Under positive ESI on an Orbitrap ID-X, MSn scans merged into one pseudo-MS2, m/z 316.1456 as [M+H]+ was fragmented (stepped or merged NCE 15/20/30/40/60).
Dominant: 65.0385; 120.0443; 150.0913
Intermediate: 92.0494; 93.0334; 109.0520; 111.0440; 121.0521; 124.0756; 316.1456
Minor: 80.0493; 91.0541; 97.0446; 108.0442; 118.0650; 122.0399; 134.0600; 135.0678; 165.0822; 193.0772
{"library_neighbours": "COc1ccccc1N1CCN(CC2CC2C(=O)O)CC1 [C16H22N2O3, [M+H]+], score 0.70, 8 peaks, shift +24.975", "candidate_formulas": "C17H18FN3O2 (+0.1 ppm), C10H26N3O4PS (+0.5 ppm), C14H22ClF4N (+2.0 ppm); 19 CHNOPSFCl formulas within 5 ppm", "formula": "C17H18FN3O2", "fragments": "150.0913 C9H12NO+, 120.0443 C7H6NO+, 65.0385 C5H5+", "diagnostic_ions": "91.0541 = benzyl/tropylium", "groups": "amide; methoxy; aniline nitrogen; benzene ring; aryl fluoride", "smiles": "COc1ccccc1NC(C)C(=O)NN=Cc1ccc(F)cc1"}
